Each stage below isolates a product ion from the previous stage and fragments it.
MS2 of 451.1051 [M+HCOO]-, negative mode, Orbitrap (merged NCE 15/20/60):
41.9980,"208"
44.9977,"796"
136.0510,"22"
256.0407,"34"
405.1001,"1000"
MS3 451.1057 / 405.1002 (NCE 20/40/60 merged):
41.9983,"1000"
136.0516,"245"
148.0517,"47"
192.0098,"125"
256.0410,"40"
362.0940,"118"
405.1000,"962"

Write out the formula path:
C20H18F3N4O3S-, minus CH2O2 gives C19H16F3N4OS-
Formula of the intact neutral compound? C19H17F3N4OS. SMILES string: NC(=O)c1cnccc1N1CCC(c2nc3cc(C(F)(F)F)ccc3s2)CC1.
